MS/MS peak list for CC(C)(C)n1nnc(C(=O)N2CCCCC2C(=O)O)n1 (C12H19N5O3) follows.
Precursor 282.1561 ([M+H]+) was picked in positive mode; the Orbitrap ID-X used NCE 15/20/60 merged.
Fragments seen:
# dominant (> 30 %)
226.0938 [C8H12N5O3+]; 180.0882 [C7H10N5O+]
# intermediate (5–30 %)
282.1570 [C12H20N5O3+]; 208.0833 [C8H10N5O2+]; 128.0706 [C6H10NO2+]; 109.0759; 84.0805 [C5H10N+]; 57.0698 [C4H9+]
